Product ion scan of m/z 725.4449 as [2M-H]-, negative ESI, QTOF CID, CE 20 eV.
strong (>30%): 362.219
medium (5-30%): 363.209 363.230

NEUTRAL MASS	363.2270
FORMULA	C18H29N5O3
